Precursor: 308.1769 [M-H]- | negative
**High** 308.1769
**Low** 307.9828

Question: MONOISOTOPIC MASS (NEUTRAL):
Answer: 309.1841
Question: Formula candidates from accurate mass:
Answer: C19H23N3O (+0.2 ppm), C11H25ClFN7 (-0.7 ppm), C16H24FN3O2 (-3.5 ppm); 6 CHNOPSFCl formulas within 5 ppm
Question: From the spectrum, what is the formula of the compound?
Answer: C19H23N3O
Question: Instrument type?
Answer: Orbitrap ID-X
Question: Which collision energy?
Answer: NCE 20
